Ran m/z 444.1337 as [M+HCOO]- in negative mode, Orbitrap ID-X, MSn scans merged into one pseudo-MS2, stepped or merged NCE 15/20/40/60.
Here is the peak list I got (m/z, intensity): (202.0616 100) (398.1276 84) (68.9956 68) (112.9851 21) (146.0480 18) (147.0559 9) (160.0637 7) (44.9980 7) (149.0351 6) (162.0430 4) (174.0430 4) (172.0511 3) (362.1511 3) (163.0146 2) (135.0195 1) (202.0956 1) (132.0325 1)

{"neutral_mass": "399.1350", "precursor_ion": "C22H23ClN3O5-", "fragments": "398.1276 C21H21ClN3O3-; 202.0616 C10H8N3O2-; 147.0559 C8H7N2O-", "neutral_losses": "CH2O2 (formic acid from the adduct) to 398.1276", "formula": "C21H22ClN3O3", "rdbe": "12", "groups": "amide, benzene ring, imidazole, aryl chloride", "smiles": "Cn1c(=O)[nH]c2ccc(C(=O)NCC3(c4ccccc4Cl)CCOCC3)cc21", "name": "N-{[4-(2-chlorophenyl)oxan-4-yl]methyl}-3-methyl-2-oxo-2,3-dihydro-1H-1,3-benzodiazole-5-carboxamide"}
